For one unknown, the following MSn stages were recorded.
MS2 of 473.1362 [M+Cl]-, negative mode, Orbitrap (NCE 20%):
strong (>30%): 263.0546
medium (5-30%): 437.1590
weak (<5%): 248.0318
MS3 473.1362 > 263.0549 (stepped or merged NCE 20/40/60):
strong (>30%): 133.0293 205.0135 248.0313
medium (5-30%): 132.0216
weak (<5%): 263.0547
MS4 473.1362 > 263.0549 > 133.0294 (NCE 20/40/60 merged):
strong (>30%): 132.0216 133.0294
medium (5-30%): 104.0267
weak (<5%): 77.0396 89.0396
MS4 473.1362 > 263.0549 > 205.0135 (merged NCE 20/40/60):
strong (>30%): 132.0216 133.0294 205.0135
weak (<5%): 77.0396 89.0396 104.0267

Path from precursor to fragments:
C25H26ClO7- -(C12H15ClO)-> C13H11O6- -(C5H6O4)-> C8H5O2-
C25H26ClO7- -(C12H15ClO)-> C13H11O6- -(C3H6O)-> C10H5O5-
FORMULA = C25H26O7
CLASS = Lipids and lipid-like molecules > Fatty Acyls > Fatty acid esters
NP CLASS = Shikimates and Phenylpropanoids > Lignans
SMILES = COC(=O)C1(Cc2ccc(O)c(CC=C(C)C)c2)OC(=O)C(OC)=C1c1ccc(O)cc1
NAME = 2-O-methylbutyrolactone I
